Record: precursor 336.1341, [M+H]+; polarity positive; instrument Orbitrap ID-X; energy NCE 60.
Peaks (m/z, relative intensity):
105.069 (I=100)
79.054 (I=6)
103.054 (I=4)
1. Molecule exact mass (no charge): 335.1270
2. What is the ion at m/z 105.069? C8H9+
3. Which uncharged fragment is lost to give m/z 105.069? C11H9N3O3
4. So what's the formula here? C19H17N3O3
5. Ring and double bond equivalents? 13
6. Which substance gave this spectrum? N-[1-(2-methylbenzyl)-1H-pyrazol-3-yl]-1,3-benzodioxole-5-carboxamide
7. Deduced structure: Cc1ccccc1Cn1ccc(NC(=O)c2ccc3c(c2)OCO3)n1
